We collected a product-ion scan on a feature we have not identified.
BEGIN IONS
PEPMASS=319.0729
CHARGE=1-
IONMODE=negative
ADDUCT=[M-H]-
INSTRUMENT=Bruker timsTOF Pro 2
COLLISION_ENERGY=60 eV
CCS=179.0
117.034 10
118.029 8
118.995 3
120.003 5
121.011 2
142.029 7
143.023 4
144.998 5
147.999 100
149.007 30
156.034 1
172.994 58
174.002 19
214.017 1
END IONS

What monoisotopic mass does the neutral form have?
320.0831
Give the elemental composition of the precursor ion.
C15H15N2O4S-
Assign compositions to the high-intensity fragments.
174.002 C9H4NOS-; 172.994 C9H3NOS-; 118.029 C7H4NO-
Formula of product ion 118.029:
C7H4NO-
Name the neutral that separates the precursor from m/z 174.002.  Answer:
C6H11NO3
Formula:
C15H16N2O4S
IHD?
9
What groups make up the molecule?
ester; amide; phenol; methoxy; benzene ring; thiazole
Molecular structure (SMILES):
COC(=O)CCCc1nc(-c2ccc(O)c(C(N)=O)c2)cs1
Name:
methyl 4-[4-(3-carbamoyl-4-hydroxyphenyl)-1,3-thiazol-2-yl]butanoate
